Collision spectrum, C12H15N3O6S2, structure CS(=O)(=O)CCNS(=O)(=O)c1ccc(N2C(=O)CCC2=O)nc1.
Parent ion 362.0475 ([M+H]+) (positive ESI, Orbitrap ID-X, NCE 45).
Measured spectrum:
TALL (over 30%):
147.0552 [C8H7N2O+],175.0503 [C9H7N2O2+],193.0608
MEDIUM (5 to 30%):
55.0178 [C3H3O+],119.0603 [C7H7N2+],120.0444,157.0066 [C5H5N2O2S+],190.0737,211.0173 [C8H7N2O3S+],334.0526 [C11H16N3O5S2+]
SHORT (up to 5%):
67.0177 [C4H3O+],100.0392 [C4H6NO2+],133.0396 [C7H5N2O+],163.0502 [C8H7N2O2+],191.0690,316.0422 [C11H14N3O4S2+]
